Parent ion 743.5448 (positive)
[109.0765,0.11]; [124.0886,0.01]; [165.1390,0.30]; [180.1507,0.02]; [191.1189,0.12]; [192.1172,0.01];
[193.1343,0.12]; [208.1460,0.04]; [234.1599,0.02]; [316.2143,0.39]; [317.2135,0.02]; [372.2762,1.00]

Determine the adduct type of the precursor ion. [2M+H]+
What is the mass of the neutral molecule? 371.2685
Identify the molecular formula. C21H33N5O
Annotated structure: Cc1c(C(C)NCc2ccc(N3CCOC(C)C3)nc2)cnn1C(C)(C)C
MS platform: Bruker timsTOF Pro 2
Collision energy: 20/40/60 eV combined
Collision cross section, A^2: 274.8
